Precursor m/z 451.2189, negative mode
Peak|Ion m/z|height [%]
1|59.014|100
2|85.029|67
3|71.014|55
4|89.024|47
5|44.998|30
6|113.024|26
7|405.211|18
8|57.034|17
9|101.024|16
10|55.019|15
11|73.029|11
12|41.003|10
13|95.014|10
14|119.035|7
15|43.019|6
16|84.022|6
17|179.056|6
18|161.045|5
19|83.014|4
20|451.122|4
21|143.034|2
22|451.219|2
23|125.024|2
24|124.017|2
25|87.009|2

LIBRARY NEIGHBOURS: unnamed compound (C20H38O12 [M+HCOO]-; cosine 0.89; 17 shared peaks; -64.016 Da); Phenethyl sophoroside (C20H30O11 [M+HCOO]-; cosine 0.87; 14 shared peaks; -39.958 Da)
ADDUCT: [M+HCOO]-
CANDIDATE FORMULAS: C19H34O9 (+1.0 ppm), C13H27FN10O4 (+1.5 ppm), C19H33F2N2O3P (+2.5 ppm), C18H29F3N4O3 (+3.7 ppm), C14H28F2N10S (+4.9 ppm); 38 CHNOPSFCl formulas within 5 ppm
FORMULA: C19H34O9
NP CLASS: Terpenoids; Apocarotenoids
GROUPS: alcohol; glycoside
SMILES: CC(O)C=CC1(O)C(C)C(OC2OC(CO)C(O)C(O)C2O)C(O)CC1(C)C
INSTRUMENT: Orbitrap ID-X, MSn scans merged into one pseudo-MS2
COLLISION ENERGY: NCE 20/30/40/60 merged
